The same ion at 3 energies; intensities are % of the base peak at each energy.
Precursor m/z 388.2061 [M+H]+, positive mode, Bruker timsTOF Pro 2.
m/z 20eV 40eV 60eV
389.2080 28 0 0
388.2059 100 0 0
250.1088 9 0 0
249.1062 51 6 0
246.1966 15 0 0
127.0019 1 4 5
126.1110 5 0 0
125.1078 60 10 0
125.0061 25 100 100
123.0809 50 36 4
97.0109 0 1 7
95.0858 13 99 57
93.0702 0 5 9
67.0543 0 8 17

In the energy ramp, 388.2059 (C21H30N3O2S+) starts as the base peak and 125.0061 (C6H5OS+) ends as it.
- Interpreted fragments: 249.1062 C13H17N2OS+, 246.1966 C15H24N3+, 125.1078 C7H13N2+, 125.0061 C6H5OS+, 123.0809 C8H11O+, 95.0858 C7H11+, 67.0543 C5H7+
- Predicted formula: C21H29N3O2S
- What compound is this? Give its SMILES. Cc1ccc(C(=O)N2CCN(C3CN(C(=O)C45CCCCC4C5)C3)CC2)s1
- Name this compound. 1-(1-{bicyclo[4.1.0]heptane-1-carbonyl}azetidin-3-yl)-4-(5-methylthiophene-2-carbonyl)piperazine
